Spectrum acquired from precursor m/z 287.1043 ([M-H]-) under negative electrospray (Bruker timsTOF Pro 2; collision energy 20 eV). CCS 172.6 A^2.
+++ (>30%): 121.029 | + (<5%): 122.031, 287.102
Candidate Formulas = C9H22Cl2N4O2 (-1.4 ppm), C15H16N2O4 (+2.0 ppm), C10H22FO6P (-7.7 ppm), C15H17ClN4 (-9.0 ppm); 38 CHNOPSFCl formulas within 10 ppm
Formula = C15H16N2O4
Smiles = CCc1nc(C(=O)N2CCOc3cc(O)ccc3C2)co1
Name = 4-(2-ethyl-1,3-oxazole-4-carbonyl)-2,3,4,5-tetrahydro-1,4-benzoxazepin-8-ol
